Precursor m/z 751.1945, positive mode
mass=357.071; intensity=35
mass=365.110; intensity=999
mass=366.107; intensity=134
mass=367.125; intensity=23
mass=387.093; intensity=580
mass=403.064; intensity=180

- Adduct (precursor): [2M+Na]+
- Molecular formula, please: C18H15F3N2O3
- Which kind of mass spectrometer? Bruker timsTOF Pro 2
- CE: 40 eV
- CCS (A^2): 294.5
